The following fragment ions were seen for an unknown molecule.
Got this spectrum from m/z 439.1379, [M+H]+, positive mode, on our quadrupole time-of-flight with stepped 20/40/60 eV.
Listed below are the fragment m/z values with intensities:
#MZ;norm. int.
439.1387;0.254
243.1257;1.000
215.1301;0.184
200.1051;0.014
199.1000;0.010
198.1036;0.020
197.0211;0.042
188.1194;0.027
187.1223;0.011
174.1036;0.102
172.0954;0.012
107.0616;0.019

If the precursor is [M+H]+, then M = 439.1379 - 1.0073 = 438.1306 Da.
Mass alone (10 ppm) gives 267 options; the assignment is C21H22N6OS2, error +2.2 ppm, RDBE 14.
Peak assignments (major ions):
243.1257 C13H15N4O+, loss of C8H8N2S2
215.1301 C12H15N4+, loss of C9H8N2OS2
So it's Cc1cc(C)nc(-n2nc(C)c(CC(=O)Nc3nc(-c4ccc(C)s4)cs3)c2C)n1, which fits C21H22N6OS2.
